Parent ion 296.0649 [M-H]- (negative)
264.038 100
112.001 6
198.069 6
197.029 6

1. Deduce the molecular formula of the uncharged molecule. C13H10F3N3O2
2. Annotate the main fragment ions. 264.038 C12H5F3N3O-
3. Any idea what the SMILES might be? COc1ncccc1C(=O)Nc1cc(C(F)(F)F)ccn1
4. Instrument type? Bruker timsTOF Pro 2
5. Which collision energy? 20/40/60 eV combined
6. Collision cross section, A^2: 164.0
